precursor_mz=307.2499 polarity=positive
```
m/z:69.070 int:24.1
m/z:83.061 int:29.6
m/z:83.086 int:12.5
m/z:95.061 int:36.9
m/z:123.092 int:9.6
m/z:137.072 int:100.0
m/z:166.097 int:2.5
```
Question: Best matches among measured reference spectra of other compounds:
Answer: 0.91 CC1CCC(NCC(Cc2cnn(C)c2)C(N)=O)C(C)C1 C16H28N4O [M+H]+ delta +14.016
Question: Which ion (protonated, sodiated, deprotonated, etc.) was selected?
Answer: [M+H]+
Question: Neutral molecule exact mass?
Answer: 306.2420
Question: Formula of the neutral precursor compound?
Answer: C17H30N4O
Question: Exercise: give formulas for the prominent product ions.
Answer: 137.072 C7H9N2O+, 123.092 C7H11N2+, 95.061 C5H7N2+, 83.086 C6H11+, 83.061 C4H7N2+, 69.070 C5H9+
Question: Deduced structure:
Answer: CC1CC(C)(C)CCC1NCC(Cc1cnn(C)c1)C(N)=O
Question: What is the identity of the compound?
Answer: 2-[(1-methyl-1H-pyrazol-4-yl)methyl]-3-[(2,4,4-trimethylcyclohexyl)amino]propanamide
Question: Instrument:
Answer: Bruker timsTOF Pro 2
Question: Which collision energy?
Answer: 60 eV
Question: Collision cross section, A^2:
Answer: 169.5
